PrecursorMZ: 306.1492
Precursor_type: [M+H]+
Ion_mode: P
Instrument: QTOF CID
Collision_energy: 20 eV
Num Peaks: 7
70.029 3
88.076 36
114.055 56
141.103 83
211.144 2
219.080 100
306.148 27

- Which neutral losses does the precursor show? C4H9NO (morpholine) to 219.080
- Deduce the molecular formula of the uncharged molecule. C12H23N3O4S
- Structural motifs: sulfonamide, urea, piperidine, morpholine
- Structure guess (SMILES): N(CC1CCCCN1C(=O)N1CCOCC1)S(C)(=O)=O
- Name: N-{[1-(morpholine-4-carbonyl)piperidin-2-yl]methyl}methanesulfonamide
